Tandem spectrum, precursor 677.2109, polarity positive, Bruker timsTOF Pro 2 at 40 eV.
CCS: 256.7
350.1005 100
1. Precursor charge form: [2M+Na]+
2. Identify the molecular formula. C18H17NO5
